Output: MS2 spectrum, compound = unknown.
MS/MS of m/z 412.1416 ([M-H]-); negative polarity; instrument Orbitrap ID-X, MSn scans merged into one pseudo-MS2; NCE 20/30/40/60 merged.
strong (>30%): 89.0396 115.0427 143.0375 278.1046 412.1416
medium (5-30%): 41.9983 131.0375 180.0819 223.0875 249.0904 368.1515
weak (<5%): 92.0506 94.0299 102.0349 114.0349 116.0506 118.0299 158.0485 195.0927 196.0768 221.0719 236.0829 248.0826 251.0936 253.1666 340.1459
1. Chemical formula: C23H19N5O3
2. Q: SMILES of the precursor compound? O=C(O)c1ccc(Cn2cc(-c3ccc(C(=O)NCc4cccnc4)cc3)nn2)cc1
3. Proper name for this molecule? 4-((4-(4-((Pyridin-3-ylmethyl)carbamoyl)phenyl)-1H-1,2,3-triazol-1-yl)methyl)benzoic acid
